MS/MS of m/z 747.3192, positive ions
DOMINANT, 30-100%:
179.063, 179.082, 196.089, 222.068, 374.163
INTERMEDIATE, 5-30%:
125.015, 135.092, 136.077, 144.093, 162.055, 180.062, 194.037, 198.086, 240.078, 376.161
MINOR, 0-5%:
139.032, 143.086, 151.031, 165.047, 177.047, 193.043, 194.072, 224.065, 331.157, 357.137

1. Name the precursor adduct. [2M+H]+
2. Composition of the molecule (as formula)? C20H24ClN3O2
3. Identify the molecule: 5-[4-(4-chlorophenyl)piperidine-1-carbonyl]-4-ethyl-2-methyl-1H-pyrrole-3-carboxamide
4. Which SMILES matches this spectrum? CCc1c(C(=O)N2CCC(c3ccc(Cl)cc3)CC2)[nH]c(C)c1C(N)=O
5. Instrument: Bruker timsTOF Pro 2
6. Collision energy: 60 eV
7. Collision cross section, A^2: 278.5
